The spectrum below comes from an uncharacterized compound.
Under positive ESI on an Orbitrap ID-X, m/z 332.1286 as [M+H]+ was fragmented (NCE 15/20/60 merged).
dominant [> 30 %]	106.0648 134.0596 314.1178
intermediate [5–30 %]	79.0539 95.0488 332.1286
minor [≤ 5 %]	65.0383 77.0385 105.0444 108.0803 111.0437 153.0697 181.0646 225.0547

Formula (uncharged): C21H17NO3
List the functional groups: carboxylic acid; amide; benzene ring
Inferred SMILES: CN(C(=O)c1ccccc1-c1ccccc1C(=O)O)c1ccccc1
